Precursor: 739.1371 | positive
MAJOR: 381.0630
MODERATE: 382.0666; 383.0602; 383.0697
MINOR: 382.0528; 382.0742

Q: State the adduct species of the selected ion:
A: [2M+Na]+
Q: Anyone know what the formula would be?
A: C16H14N4O4S
Q: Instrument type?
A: Bruker timsTOF Pro 2
Q: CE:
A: 20 eV
Q: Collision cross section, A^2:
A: 256.0
